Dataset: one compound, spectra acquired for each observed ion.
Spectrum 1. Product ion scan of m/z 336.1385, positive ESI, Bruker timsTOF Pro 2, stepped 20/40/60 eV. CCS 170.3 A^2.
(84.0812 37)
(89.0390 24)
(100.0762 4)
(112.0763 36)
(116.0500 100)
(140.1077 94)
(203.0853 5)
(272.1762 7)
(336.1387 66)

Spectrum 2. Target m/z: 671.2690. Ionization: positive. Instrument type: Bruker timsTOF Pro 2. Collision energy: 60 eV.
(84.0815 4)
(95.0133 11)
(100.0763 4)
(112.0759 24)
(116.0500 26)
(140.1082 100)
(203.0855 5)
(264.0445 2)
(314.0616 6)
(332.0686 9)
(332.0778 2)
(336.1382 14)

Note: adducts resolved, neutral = 335.1312 from 336.1385 as [M+H]+; 335.1309 from 671.2690 as [2M+H]+.
1. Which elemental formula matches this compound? C16H21N3O3S
2. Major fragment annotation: from the [2M+H]+ precursor, 140.1082 C8H14NO+; 116.0500 C8H6N+; 112.0759 C6H10NO+; 100.0763 C5H10NO+; 84.0815 C5H10N+
3. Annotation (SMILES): N#Cc1cccc(CS(=O)(=O)NCCCN2CCCCC2=O)c1
